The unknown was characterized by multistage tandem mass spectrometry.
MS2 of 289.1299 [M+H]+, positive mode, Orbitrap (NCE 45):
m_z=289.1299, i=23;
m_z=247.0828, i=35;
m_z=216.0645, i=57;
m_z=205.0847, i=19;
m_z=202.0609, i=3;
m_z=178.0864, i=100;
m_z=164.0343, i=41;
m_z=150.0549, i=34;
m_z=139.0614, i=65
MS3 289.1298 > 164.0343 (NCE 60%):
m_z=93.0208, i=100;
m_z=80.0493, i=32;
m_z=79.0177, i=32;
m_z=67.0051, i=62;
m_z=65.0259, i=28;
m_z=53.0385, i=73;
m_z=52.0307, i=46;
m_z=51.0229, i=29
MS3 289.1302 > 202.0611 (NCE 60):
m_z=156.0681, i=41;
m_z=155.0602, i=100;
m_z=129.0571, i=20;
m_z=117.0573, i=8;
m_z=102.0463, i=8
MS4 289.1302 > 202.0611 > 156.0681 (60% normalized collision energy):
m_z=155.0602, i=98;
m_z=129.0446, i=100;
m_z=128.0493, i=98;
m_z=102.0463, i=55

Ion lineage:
C14H17N4O3+ -(C6H11N3)-> C8H6NO3+
Q: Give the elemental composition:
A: C14H16N4O3
Q: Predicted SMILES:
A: COc1ccc2c(c1)N(C(=O)c1cnnn1C)CC(C)O2
